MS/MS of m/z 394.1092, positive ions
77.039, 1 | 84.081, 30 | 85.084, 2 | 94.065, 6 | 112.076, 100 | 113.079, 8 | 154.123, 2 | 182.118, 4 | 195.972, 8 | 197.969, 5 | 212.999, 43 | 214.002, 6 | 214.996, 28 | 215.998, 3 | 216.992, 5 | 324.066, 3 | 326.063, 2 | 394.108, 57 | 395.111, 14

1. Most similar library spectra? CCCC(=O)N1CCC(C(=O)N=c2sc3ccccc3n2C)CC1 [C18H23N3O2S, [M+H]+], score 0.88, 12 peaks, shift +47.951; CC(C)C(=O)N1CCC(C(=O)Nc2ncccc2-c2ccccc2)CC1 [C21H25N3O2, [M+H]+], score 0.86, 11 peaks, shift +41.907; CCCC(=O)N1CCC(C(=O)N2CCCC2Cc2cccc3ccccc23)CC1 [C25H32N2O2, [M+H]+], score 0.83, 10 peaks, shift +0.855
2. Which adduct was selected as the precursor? [M+H]+
3. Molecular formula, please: C19H21Cl2N3O2
4. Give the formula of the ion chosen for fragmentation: C19H22Cl2N3O2+
5. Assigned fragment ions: 212.999 C9H7Cl2N2+, 195.972 C9H4Cl2N+, 182.118 C10H16NO2+, 112.076 C6H10NO+, 94.065 C6H8N+, 84.081 C5H10N+
6. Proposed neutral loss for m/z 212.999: C10H15NO2
7. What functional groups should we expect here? amide; benzene ring; pyridine; piperidine; aryl chloride
8. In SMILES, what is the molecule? CCCC(=O)N1CCC(C(=O)Nc2ccc3c(Cl)cc(Cl)cc3n2)CC1
9. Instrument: Bruker timsTOF Pro 2
10. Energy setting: 20/40/60 eV combined
11. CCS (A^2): 189.4
